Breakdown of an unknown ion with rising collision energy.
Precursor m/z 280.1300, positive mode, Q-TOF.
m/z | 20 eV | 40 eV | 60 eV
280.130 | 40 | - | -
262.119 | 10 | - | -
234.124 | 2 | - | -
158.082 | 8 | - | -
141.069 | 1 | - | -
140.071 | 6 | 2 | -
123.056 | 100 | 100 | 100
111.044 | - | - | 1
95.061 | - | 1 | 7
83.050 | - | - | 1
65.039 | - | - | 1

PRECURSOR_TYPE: [M+H]+. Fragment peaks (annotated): 262.119 C13H16N3O3+, 123.056 C6H7N2O+. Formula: C13H17N3O4. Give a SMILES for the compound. Cc1n[nH]c(C(=O)N2CC3COCC3(C(=O)O)C2)c1C.
